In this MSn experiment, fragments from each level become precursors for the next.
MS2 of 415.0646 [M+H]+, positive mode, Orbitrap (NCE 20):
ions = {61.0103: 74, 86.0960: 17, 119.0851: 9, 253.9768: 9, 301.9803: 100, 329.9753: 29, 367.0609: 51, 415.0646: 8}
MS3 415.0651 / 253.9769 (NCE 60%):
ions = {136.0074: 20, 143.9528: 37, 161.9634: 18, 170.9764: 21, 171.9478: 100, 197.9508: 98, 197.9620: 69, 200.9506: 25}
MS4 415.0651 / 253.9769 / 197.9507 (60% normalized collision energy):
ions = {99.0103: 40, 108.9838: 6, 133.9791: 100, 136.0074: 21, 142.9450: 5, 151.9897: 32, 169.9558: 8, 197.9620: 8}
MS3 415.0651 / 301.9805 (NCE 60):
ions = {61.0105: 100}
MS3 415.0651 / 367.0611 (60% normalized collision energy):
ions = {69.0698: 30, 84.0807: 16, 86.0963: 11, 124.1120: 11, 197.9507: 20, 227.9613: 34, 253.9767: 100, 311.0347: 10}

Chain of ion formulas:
C18H21Cl2N2O3S+, minus C7H15NOS gives C11H6Cl2NO2+, minus C3H4O gives C8H2Cl2NO+
C18H21Cl2N2O3S+, minus C6H11NO gives C12H10Cl2NO2S+
C18H21Cl2N2O3S+, minus CH4S gives C17H17Cl2N2O3+
formula: C18H20Cl2N2O3S
smiles: CSCCC(C(=O)N1CCCCC1)N1C(=O)c2cc(Cl)c(Cl)cc2C1=O
name: 5,6-dichloro-2-[3-(methylsulfanyl)-1-(1-piperidinylcarbonyl)propyl]-1H-isoindole-1,3(2H)-dione
